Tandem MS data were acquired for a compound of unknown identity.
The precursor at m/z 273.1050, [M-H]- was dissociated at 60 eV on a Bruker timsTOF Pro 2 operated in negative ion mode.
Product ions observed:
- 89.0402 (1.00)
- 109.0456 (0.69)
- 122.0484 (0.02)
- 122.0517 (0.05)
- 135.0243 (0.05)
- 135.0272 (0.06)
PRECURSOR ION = C15H14FN2O2-
FRAGMENTS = 109.0456 C7H6F-; 89.0402 C7H5-
FORMULA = C15H15FN2O2
RDBE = 9
SMILES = Cc1cc(=O)n(C)cc1NC(=O)Cc1cccc(F)c1
NAME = N-(1,4-dimethyl-6-oxo-1,6-dihydropyridin-3-yl)-2-(3-fluorophenyl)acetamide
